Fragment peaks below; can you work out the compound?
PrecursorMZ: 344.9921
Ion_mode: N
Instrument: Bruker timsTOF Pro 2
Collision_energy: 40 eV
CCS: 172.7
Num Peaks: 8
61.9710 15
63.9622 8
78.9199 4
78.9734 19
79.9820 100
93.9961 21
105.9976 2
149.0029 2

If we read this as [M-H]-, the neutral should be 344.9921 + 1.0073 = 345.9994 Da.
Elemental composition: C12H15BrN2O3S, +2.0 ppm, RDBE 6.
Fragment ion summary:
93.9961 CH4NO2S-, loss of C11H10BrNO
79.9820 H2NO2S-, loss of C12H12BrNO
78.9734 HNO2S-, loss of C12H13BrNO
63.9622 O2S-, loss of C12H14BrN2O
61.9710 NOS-, loss of C12H14BrNO2
Rough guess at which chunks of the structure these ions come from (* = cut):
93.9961 *CS(N)(=O)=O
79.9820 *S(N)(=O)=O
78.9734 *S(N)(=O)=O
The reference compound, NS(=O)(=O)CCNC(=O)C1(c2ccc(Br)cc2)CC1, has the formula C12H15BrN2O3S.
